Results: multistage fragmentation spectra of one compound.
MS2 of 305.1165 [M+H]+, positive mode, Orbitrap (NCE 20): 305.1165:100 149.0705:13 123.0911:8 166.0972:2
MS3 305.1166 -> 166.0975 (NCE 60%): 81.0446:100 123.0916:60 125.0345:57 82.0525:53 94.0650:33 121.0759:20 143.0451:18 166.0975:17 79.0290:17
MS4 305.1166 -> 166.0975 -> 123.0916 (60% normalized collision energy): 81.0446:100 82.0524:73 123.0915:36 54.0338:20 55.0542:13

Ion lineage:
C15H18ClN4O+ -(C7H6ClN)-> C8H12N3O+ -(CHNO)-> C7H11N2+
Composition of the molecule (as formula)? C15H17ClN4O
SMILES: CC(NC(=O)c1cnc2n1CCCC2)c1ccc(Cl)cn1
